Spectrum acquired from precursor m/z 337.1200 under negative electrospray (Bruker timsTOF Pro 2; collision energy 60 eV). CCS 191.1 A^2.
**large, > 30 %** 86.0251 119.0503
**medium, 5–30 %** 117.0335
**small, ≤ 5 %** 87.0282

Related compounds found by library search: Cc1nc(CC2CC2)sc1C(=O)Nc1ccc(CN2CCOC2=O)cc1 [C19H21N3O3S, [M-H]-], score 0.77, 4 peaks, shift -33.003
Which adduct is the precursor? [M-H]-
Suggest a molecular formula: C19H18N2O4
Assign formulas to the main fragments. 119.0503 C8H7O-; 117.0335 C8H5O-; 86.0251 C3H4NO2-
Translate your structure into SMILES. O=C(Nc1ccc(CN2CCOC2=O)cc1)C1Cc2ccccc2O1
